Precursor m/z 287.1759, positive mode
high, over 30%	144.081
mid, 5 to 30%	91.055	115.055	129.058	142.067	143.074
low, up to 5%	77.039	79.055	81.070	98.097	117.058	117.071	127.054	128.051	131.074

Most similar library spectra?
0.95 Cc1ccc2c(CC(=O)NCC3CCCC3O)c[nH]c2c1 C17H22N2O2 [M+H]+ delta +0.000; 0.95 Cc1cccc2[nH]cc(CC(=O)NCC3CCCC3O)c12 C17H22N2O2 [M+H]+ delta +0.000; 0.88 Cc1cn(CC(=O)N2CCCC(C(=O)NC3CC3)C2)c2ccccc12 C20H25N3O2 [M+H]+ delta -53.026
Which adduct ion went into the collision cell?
[M+H]+
State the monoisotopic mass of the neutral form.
286.1681
Neutral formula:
C17H22N2O2
Rings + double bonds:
8
Annotated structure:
Cc1cccc2c(CC(=O)NCC3CCCC3O)c[nH]c12
Which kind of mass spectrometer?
Bruker timsTOF Pro 2
Which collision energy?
60 eV
Collision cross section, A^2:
172.4
